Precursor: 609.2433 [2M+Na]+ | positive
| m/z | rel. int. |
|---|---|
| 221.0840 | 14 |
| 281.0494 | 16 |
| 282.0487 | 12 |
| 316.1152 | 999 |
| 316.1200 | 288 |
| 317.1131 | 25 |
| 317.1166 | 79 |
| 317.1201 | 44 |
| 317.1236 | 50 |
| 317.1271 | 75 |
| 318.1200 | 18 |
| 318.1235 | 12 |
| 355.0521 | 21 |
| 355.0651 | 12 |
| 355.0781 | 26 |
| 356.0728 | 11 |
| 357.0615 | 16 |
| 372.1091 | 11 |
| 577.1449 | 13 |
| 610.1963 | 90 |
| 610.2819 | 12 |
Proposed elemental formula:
C15H19NO5
Best-matching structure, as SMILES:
CC(C)CN(CCC(=O)O)C(=O)c1cccc2c1OCO2
Instrument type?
Bruker timsTOF Pro 2
Which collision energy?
20 eV
CCS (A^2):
231.8
